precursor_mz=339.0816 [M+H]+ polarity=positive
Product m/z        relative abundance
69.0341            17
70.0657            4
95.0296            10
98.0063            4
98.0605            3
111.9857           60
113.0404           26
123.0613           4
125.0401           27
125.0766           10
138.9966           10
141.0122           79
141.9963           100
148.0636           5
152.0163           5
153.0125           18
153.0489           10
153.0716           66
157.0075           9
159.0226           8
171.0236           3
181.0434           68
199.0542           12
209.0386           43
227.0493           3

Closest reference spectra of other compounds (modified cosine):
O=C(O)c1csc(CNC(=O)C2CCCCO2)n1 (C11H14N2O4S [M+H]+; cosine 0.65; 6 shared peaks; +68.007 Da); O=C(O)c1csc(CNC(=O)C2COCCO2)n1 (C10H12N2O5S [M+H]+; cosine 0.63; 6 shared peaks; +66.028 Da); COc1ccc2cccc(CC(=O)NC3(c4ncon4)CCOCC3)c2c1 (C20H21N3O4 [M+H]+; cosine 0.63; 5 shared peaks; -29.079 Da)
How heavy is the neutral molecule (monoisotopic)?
338.0737
MolecularFormula:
C15H15FN2O4S
MS2 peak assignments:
181.0434 C8H9N2OS+, 153.0716 C9H10FO+, 141.9963 C5H4NO2S+, 141.0122 C5H5N2OS+, 111.9857 C4H2NOS+
Which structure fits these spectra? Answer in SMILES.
CC(C)(Oc1ccc(F)cc1)C(=O)NCc1nc(C(=O)O)cs1
What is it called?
2-{[2-(4-fluorophenoxy)-2-methylpropanamido]methyl}-1,3-thiazole-4-carboxylic acid
Instrument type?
Bruker timsTOF Pro 2
Energy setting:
40 eV
Collision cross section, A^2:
179.6
